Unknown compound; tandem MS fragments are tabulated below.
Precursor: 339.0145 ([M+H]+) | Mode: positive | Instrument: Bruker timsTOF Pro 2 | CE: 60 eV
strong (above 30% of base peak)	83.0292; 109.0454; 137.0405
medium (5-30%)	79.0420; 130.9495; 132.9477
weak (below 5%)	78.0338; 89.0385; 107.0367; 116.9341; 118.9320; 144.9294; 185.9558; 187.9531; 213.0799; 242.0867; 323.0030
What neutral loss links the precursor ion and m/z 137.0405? C6H7BrN2O
Substructure-indicative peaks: 109.0454 = fluorobenzyl
Formula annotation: C14H12BrFN2O2
Functional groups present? amide, benzene ring, pyridine, aryl fluoride, aryl bromide
Proposed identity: N-(5-bromo-1-methyl-4-oxo-1,4-dihydropyridin-3-yl)-2-fluoro-4-methylbenzamide
Best-matching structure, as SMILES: Cc1ccc(C(=O)Nc2cn(C)cc(Br)c2=O)c(F)c1
